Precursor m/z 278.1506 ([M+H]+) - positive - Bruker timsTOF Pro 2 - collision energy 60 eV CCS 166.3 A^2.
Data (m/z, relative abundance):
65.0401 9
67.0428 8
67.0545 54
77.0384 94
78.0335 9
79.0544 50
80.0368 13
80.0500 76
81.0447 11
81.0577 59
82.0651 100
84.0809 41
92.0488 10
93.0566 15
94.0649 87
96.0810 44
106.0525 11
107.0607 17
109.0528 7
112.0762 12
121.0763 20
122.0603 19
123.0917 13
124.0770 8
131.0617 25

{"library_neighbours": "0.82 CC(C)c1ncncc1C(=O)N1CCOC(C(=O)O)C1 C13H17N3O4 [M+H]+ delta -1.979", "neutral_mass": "277.1426", "formula": "C14H19N3O3", "precursor_ion": "C14H20N3O3+", "rdbe": "7", "smiles": "CC(C)c1ncncc1C(=O)N1CCC(C(=O)O)CC1"}
